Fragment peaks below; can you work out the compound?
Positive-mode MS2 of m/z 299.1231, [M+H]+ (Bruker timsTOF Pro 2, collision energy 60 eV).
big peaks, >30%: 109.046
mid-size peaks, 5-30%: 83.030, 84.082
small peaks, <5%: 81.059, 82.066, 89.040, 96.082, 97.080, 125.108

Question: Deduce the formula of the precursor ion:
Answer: C14H20FN2O2S+
Question: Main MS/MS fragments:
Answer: 109.046 C7H6F+, 96.082 C6H10N+, 84.082 C5H10N+
Question: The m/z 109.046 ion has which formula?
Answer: C7H6F+
Question: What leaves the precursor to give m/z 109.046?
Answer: C7H14N2O2S
Question: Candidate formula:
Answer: C14H19FN2O2S
Question: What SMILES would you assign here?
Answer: O=S(=O)(Cc1cccc(F)c1)N1CCN2CCCC2C1
